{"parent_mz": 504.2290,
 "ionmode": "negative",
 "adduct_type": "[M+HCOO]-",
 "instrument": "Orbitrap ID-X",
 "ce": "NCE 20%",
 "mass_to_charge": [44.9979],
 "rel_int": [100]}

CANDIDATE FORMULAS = C23H33N5O3S (+0.8 ppm), C21H35F2N5S2 (+1.3 ppm), C25H34ClF4N (-1.7 ppm), C29H34NO2P (-4.2 ppm), C24H34N3O4P (+4.6 ppm); 67 CHNOPSFCl formulas within 5 ppm
FORMULA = C23H33N5O3S
GROUPS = amide; aniline nitrogen; sulfonamide; benzene ring; piperidine; piperazine; imidazole
NAME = 1-(2,5-DIMETHYLPHENYL)-4-{1-[(1-ETHYL-1H-IMIDAZOL-4-YL)SULFONYL]PIPERIDINE-4-CARBONYL}PIPERAZINE
SMILES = CCn1cnc(S(=O)(=O)N2CCC(C(=O)N3CCN(c4cc(C)ccc4C)CC3)CC2)c1
